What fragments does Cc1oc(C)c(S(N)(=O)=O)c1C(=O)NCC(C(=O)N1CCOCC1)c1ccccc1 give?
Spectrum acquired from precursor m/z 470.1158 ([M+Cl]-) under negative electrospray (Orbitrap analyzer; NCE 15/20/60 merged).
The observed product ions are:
217.0282: 100 C7H9N2O4S-; 434.1392: 85 C20H24N3O6S-; 79.9806: 67 H2NO2S-; 91.0548: 29 C7H7-; 117.0341: 25 C8H5O-; 174.0224: 23 C6H8NO3S-; 41.9981: 12 CNO-; 61.9701: 7 NOS-; 135.0446: 7 C8H7O2-; 138.0554: 5 C7H8NO2-; 347.0712: 4 C16H15N2O5S-; 92.0500: 3 C6H6N-; 202.0170: 3; 204.1029: 2 C12H14NO2-; 86.0607: 2 C4H8NO-; 63.9619: 2 O2S-
